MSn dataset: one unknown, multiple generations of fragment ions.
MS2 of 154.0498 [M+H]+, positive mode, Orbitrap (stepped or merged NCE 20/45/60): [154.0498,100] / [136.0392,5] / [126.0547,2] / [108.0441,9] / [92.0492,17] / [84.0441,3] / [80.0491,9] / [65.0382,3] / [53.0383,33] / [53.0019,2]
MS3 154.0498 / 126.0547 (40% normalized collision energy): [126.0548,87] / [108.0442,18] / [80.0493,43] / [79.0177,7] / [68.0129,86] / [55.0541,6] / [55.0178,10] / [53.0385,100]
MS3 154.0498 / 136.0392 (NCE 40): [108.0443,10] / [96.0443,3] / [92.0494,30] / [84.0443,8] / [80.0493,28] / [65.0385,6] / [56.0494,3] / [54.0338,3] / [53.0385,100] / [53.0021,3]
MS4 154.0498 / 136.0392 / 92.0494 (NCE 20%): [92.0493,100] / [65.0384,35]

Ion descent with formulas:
C7H8NO3+, minus CO gives C6H8NO2+
C7H8NO3+, minus H2O gives C7H6NO2+, minus CO2 gives C6H6N+
{"formula": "C7H7NO3", "smiles": "Cc1c[nH]cc(C(=O)O)c1=O"}
